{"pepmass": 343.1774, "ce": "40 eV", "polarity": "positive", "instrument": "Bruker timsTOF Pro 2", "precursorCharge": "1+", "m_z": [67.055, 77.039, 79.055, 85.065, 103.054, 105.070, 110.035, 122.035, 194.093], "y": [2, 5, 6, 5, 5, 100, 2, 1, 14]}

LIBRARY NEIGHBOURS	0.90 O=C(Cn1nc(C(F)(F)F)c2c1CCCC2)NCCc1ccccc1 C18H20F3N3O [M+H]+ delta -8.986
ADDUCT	[M+H]+
FORMULA	C18H22N4O3
RDBE	10
SMILES	Cc1ccccc1CNC(=O)C(=O)Nc1cnn(CC2CCCO2)c1
